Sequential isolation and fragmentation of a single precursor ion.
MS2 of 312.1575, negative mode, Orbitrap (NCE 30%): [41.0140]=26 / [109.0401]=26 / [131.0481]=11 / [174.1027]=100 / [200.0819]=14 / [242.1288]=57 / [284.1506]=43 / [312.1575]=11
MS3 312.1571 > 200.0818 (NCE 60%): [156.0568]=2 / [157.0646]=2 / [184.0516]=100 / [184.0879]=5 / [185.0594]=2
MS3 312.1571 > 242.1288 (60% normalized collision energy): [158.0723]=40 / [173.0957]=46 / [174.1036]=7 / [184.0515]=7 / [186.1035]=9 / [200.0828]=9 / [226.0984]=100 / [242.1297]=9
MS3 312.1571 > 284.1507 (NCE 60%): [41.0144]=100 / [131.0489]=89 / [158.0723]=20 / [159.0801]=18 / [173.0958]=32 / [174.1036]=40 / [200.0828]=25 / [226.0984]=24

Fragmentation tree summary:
C15H18N7O- -(C4H8N4)-> C11H10N3O-
C15H18N7O- -(CH2N4)-> C14H16N3O-
C15H18N7O- -(N2)-> C15H18N5O-
Adduct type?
[M-H]-
Based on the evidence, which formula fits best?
C15H19N7O
Inferred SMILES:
CC(C)c1nc2ccc(NC(=O)CCCn3cnnn3)cc2[nH]1
